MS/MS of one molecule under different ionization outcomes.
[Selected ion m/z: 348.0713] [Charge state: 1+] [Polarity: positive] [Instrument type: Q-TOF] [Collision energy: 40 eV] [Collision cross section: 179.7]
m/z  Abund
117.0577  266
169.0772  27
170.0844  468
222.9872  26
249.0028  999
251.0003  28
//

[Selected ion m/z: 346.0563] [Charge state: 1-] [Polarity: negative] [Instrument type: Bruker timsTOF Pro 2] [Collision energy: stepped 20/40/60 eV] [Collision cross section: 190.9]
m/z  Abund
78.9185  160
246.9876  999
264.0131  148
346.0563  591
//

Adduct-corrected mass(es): 347.0640 from 348.0713 as [M+H]+, 347.0636 from 346.0563 as [M-H]-.
Q: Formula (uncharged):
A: C16H18BrN3O
Q: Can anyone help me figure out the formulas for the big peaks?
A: from the [M-H]- precursor, 264.0131 C11H11BrN3-, 246.9876 C11H8BrN2-, 78.9185 Br-
Q: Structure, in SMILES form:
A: C=CCCC(=O)NC(C)c1nc(-c2ccc(Br)cc2)c[nH]1
